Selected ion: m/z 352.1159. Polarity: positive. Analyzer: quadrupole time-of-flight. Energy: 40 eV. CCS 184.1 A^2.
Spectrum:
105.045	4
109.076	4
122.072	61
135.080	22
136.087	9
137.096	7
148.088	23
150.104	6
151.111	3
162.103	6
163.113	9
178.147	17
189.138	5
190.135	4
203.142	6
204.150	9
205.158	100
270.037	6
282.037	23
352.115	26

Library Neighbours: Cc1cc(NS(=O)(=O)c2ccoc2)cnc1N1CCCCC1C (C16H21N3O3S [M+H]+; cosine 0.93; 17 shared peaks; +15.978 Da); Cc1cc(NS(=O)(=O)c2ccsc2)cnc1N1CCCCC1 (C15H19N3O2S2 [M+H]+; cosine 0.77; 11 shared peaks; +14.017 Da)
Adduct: [M+H]+
Candidate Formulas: C15H21Cl2F2N3 (+1.6 ppm), C16H21N3O2S2 (+3.1 ppm), C13H19F2N3O4S (+6.2 ppm); 89 CHNOPSFCl formulas within 10 ppm
Formula: C16H21N3O2S2
Precursor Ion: C16H22N3O2S2+
Fragments: 282.037 C11H12N3O2S2+; 178.147 C11H18N2+; 148.088 C8H10N3+; 136.087 C7H10N3+; 122.072 C6H8N3+
Smiles: Cc1cc(NS(=O)(=O)c2ccsc2)cnc1N1CCCCC1C
Name: N-[5-methyl-6-(2-methylpiperidin-1-yl)pyridin-3-yl]thiophene-3-sulfonamide
